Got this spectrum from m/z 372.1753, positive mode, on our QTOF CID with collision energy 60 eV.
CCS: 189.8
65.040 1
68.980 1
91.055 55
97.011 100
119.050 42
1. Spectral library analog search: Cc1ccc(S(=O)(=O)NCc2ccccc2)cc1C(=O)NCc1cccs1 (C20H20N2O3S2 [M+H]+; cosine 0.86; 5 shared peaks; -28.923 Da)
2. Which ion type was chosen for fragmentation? [M+H]+
3. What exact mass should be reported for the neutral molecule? 371.1667
4. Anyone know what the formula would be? C20H25N3O2S
5. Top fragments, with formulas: 119.050 C8H7O+; 97.011 C5H5S+; 91.055 C7H7+
6. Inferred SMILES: Cc1ccc(C(=O)N2CCC(NC(=O)N(C)Cc3cccs3)CC2)cc1
